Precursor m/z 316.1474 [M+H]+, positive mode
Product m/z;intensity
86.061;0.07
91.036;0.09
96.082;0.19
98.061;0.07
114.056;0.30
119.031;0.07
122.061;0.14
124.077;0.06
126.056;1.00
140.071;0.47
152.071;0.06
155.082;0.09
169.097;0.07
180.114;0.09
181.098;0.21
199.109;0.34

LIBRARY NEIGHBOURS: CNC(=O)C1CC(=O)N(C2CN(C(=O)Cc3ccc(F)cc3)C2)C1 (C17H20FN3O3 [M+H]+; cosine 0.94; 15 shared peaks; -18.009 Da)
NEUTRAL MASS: 315.1394
FORMULA: C14H19F2N3O3
FRAGMENTS: 155.082 C7H11N2O2+, 114.056 C5H8NO2+, 98.061 C5H8NO+, 96.082 C6H10N+, 91.036 C4H5F2+
GROUPS: amide; lactam
SMILES: CNC(=O)C1CC(=O)N(C2CN(C(=O)C3CC(F)(F)C3)C2)C1
INSTRUMENT: Bruker timsTOF Pro 2
COLLISION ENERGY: 40 eV
CCS: 168.8
